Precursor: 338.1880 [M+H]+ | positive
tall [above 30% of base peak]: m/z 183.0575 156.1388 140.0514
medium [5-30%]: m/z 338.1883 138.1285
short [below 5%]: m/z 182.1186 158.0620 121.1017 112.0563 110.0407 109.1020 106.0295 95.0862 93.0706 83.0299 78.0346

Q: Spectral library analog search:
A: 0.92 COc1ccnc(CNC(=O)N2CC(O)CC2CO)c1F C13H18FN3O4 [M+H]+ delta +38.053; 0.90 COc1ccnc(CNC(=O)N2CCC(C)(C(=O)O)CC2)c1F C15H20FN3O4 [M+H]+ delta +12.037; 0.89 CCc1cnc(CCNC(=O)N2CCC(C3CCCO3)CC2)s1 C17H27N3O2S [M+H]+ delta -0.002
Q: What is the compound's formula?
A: C17H24FN3O3
Q: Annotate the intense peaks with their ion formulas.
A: 183.0575 C8H8FN2O2+, 156.1388 C9H18NO+, 140.0514 C7H7FNO+, 138.1285 C9H16N+, 109.1020 C8H13+
Q: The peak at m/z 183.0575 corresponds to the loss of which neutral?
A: C9H17NO
Q: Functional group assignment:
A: alcohol; methoxy; urea; pyridine; piperidine; aryl fluoride
Q: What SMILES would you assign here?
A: COc1ccnc(CNC(=O)N2CCC3(O)CCCCC3C2)c1F
Q: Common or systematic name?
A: N-[(3-fluoro-4-methoxypyridin-2-yl)methyl]-4a-hydroxy-decahydroisoquinoline-2-carboxamide
Q: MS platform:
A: Bruker timsTOF Pro 2
Q: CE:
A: 20/40/60 eV combined
Q: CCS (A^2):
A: 180.2
